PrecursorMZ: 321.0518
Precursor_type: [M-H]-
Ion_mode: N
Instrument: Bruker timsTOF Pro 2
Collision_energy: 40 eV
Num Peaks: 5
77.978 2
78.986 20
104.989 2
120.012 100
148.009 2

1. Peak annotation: 120.012 C3H6NO2S-, 78.986 CH3O2S-
2. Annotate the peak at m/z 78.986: CH3O2S-
3. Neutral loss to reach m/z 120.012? C9H6F3NO
4. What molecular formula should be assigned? C12H13F3N2O3S
5. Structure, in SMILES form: CS(=O)(=O)NC1CCN(c2ccc(C(F)(F)F)cc2)C1=O
